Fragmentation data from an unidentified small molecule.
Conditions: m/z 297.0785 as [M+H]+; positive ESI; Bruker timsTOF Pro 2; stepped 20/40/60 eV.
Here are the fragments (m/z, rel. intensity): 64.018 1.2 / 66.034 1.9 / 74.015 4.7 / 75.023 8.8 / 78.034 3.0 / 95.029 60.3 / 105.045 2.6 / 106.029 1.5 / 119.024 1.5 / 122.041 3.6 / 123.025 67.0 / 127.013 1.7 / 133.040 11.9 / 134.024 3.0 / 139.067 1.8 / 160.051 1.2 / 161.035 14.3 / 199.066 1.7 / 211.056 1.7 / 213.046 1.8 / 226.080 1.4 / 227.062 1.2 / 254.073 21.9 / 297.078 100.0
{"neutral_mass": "296.0710", "precursor_ion": "C15H10FN4O2+", "fragments": "95.029 C6H4F+, 75.023 C6H3+", "formula": "C15H9FN4O2", "smiles": "Cc1noc2ncc(-c3nnc(-c4ccc(F)cc4)o3)cc12"}
